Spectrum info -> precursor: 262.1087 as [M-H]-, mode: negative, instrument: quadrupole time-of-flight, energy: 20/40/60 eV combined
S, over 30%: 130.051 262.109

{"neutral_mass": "263.1158", "precursor_ion": "C14H16NO4-", "fragments": "130.051 C5H8NO3-", "formula": "C14H17NO4", "rdbe": "7", "groups": "carboxylic acid; amide; benzene ring", "smiles": "CC(C(=O)NC1CCOC1C(=O)O)c1ccccc1", "name": "(2RS,3SR)-3-[(2R)-2-phenylpropanamido]oxolane-2-carboxylic acid"}
